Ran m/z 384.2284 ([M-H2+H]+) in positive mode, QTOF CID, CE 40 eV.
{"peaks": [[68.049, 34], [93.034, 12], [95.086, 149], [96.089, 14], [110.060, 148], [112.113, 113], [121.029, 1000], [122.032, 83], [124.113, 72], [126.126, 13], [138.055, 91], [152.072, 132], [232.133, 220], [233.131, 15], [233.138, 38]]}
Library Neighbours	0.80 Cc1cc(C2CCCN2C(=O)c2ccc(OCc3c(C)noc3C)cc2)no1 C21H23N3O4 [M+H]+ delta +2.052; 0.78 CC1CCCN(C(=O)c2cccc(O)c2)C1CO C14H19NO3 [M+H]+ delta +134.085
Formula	C22H31N3O3
Smiles	n1oc(C)c(COc2ccc(C(=O)NCC3(N(C)C)CCCCC3)cc2)c1C
